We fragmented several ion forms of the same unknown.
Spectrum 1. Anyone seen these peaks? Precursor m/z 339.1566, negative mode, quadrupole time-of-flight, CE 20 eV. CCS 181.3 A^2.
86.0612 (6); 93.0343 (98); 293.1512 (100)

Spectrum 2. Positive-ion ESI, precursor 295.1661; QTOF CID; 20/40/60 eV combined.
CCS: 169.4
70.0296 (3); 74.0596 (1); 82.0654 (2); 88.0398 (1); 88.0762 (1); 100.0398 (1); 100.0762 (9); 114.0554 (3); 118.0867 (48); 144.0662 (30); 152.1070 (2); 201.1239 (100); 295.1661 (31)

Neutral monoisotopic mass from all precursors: 294.1584 from 339.1566 as [M+HCOO]-; 294.1588 from 295.1661 as [M+H]+.
Write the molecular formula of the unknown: C15H22N2O4. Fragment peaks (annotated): from the [M+HCOO]- precursor, 293.1512 C15H21N2O4-; 93.0343 C6H5O-; 86.0612 C4H8NO-. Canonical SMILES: CC(CNC(=O)N1CCOC(CO)C1)Oc1ccccc1.
